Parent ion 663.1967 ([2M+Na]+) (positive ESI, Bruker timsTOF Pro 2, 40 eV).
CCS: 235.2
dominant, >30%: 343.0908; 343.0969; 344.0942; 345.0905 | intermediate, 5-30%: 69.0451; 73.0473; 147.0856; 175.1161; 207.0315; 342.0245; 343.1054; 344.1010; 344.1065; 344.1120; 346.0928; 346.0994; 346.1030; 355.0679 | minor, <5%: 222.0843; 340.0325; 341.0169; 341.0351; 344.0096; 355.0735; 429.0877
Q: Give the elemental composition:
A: C15H17ClN4O2
Q: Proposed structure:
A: Cc1n[nH]c(C2CN(C(=O)Cc3ccccc3Cl)CCO2)n1
Q: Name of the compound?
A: 2-(2-chlorophenyl)-1-[2-(3-methyl-1H-1,2,4-triazol-5-yl)morpholin-4-yl]ethan-1-one
